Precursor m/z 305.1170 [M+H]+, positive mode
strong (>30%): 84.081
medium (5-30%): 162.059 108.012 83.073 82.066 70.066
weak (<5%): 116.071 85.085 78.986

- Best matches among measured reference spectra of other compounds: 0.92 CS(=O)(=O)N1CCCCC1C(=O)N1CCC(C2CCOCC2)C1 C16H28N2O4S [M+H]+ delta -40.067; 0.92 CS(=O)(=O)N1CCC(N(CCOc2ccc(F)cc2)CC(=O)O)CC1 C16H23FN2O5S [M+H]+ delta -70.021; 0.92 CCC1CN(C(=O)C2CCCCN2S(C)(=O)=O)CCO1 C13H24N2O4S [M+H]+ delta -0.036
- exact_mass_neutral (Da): 304.1093
- Formula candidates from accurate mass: C18H18F2S (0.0 ppm), C12H20N2O5S (+1.4 ppm), C15H17ClN4O (+2.1 ppm), C10H17ClF4N4 (+6.4 ppm); 53 CHNOPSFCl formulas within 10 ppm
- Elemental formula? C12H20N2O5S
- Precursor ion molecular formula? C12H21N2O5S+
- Which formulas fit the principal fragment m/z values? 162.059 C6H12NO2S+; 84.081 C5H10N+; 70.066 C4H8N+
- Connectivity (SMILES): CS(=O)(=O)N1CCCC(C(=O)N2CCCC2C(=O)O)C1
- Annotated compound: 1-(1-methanesulfonylpiperidine-3-carbonyl)pyrrolidine-2-carboxylic acid
- MS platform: Bruker timsTOF Pro 2
- CE: 60 eV
- Collision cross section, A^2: 163.8
